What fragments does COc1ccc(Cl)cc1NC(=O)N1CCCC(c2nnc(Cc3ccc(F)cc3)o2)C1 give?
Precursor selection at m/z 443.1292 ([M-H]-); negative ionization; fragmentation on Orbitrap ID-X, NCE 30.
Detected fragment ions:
1) [41.9980, 3] (CNO-)
2) [109.0453, 8] (C7H6F-)
3) [134.0407, 4]
4) [140.9980, 44]
5) [150.0666, 11] (C7H8N3O-)
6) [156.0215, 100]
7) [260.1196, 9]
8) [286.0992, 53]
